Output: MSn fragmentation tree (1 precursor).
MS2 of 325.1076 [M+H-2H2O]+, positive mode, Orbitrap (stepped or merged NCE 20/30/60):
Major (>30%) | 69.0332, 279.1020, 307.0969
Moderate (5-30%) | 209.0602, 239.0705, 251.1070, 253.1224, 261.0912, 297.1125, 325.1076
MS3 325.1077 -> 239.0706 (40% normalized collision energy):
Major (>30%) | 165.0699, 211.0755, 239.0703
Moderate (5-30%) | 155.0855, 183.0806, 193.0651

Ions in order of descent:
C19H17O5+ -(C4H6O2)-> C15H11O3+
FORMULA: C19H20O7
CLASS: Tetralins
SMILES: CC1CC(=O)C2C(O)(C1)CC(O)C13OC21C(=O)c1cccc(O)c1C3O
